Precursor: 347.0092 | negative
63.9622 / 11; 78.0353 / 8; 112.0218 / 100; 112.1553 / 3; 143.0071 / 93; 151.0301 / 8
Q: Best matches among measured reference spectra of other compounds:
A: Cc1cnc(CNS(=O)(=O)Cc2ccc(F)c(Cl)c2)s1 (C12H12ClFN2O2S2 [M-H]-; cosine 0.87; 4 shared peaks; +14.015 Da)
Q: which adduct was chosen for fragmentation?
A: [M-H]-
Q: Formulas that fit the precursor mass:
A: C13H14ClFN2O2S2 (-1.3 ppm), C9H9F5N4OS2 (+7.7 ppm), C13H9ClN6O2S (-9.0 ppm); 144 CHNOPSFCl formulas within 10 ppm
Q: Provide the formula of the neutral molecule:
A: C13H14ClFN2O2S2
Q: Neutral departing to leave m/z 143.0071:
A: C6H8N2O2S2
Q: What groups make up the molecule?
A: sulfonamide; benzene ring; thiazole; aryl fluoride; aryl chloride
Q: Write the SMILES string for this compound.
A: Fc1ccc(CS(=O)(=O)NCc2nc(C)c(C)s2)cc1Cl
Q: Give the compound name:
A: 1-(3-chloro-4-fluorophenyl)-N-[(4,5-dimethyl-1,3-thiazol-2-yl)methyl]methanesulfonamide
Q: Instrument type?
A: Bruker timsTOF Pro 2
Q: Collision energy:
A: 40 eV
Q: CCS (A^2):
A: 177.0
